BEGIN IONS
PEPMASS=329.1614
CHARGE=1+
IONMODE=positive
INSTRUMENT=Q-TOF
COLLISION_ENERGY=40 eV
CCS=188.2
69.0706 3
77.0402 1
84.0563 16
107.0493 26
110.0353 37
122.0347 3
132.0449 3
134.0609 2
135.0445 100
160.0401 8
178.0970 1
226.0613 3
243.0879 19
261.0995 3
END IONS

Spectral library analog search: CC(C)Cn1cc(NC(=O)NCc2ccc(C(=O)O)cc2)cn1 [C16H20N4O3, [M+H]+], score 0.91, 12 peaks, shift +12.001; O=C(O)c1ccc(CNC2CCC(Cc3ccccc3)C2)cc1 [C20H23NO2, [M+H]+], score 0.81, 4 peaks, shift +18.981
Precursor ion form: [M+H]+
Possible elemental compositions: C17H20N4O3 (+1.8 ppm), C12H21ClN8O (+4.4 ppm), C13H16N10O (+10.0 ppm); 45 CHNOPSFCl formulas within 10 ppm
Give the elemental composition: C17H20N4O3
Deduced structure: CC(C1CC1)n1cc(NC(=O)NCc2ccc(C(=O)O)cc2)cn1
